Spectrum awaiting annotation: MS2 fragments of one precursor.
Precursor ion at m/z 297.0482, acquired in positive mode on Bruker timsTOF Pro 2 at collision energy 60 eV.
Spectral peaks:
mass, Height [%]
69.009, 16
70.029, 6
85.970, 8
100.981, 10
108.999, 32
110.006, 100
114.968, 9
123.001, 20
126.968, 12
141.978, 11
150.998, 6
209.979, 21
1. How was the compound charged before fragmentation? [M+H]+
2. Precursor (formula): C11H13N4O2S2+
3. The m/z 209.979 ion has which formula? C7H4N3OS2+
4. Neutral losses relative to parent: C4H9NO (morpholine) to 209.979
5. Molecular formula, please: C11H12N4O2S2
6. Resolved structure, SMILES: c1cscc1-c1nnc(NC(=O)N2CCOCC2)s1
7. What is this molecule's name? N-[5-(thiophen-3-yl)-1,3,4-thiadiazol-2-yl]morpholine-4-carboxamide
